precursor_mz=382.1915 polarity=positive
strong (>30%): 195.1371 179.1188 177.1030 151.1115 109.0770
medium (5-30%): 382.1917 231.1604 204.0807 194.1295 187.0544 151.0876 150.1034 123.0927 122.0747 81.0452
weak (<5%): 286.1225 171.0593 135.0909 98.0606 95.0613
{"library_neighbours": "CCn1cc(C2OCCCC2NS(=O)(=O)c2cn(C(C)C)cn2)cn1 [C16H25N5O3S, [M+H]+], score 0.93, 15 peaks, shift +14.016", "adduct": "[M+H]+", "neutral_mass": "381.1835", "candidate_formulas": "C15H21F2N9O (+1.3 ppm), C17H27N5O3S (+2.0 ppm), C24H28ClNO (-4.5 ppm); 60 CHNOPSFCl formulas within 10 ppm", "formula": "C17H27N5O3S", "fragments": "179.1188 C10H15N2O+; 177.1030 C10H13N2O+; 109.0770 C6H9N2+", "rdbe": "7", "smiles": "CCn1cc(C2OCCCC2NS(=O)(=O)c2cn(CC(C)C)cn2)cn1", "instrument": "Bruker timsTOF Pro 2", "collision_energy": "20/40/60 eV combined", "ccs": "192.8"}
